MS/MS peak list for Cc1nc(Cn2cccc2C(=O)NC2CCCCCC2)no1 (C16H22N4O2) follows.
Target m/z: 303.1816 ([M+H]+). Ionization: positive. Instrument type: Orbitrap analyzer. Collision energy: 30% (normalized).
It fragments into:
s [>30%]:
190.0612 164.0819
m [5-30%]:
162.0662 105.0447 97.1011 95.0603 80.0494 69.0446
w [<5%]:
134.0237 123.0553 114.1277 107.0603 55.0542
